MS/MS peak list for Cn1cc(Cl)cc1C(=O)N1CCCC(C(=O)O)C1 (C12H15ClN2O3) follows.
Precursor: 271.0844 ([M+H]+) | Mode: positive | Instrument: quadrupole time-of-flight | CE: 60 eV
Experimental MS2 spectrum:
142.0064 / 100%, 114.0114 / 70%, 111.9958 / 7%, 87.0008 / 83%, 84.0821 / 4%, 78.0354 / 46%, 72.9855 / 7%
